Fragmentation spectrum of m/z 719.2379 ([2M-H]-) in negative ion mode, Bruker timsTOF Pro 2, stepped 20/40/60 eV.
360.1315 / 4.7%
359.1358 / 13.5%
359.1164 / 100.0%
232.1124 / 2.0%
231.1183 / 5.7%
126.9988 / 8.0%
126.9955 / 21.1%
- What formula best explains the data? C19H21ClN2O3
- Please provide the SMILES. O=C(c1ccccc1O)N1CCN(CCOc2ccc(Cl)cc2)CC1
